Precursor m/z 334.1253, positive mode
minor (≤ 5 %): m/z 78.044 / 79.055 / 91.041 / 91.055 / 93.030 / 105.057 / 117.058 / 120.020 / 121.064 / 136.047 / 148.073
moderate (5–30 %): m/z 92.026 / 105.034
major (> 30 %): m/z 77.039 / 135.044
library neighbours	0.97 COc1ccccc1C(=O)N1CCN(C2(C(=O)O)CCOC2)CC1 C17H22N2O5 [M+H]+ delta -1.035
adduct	[M+H]+
neutral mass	333.1176
candidate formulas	C18H17F2NO3 (+1.1 ppm), C10H24FN3O4S2 (-3.6 ppm), C12H18F2N5O2P (+4.2 ppm), C21H16FNO2 (+4.6 ppm); 63 CHNOPSFCl formulas within 10 ppm
formula	C18H17F2NO3
fragments	135.044 C8H7O2+; 92.026 C6H4O+; 77.039 C6H5+
rdbe	10
smiles	COc1ccccc1C(=O)N1CC(O)CC1c1cc(F)ccc1F
instrument	Bruker timsTOF Pro 2
collision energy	60 eV
ccs	165.0
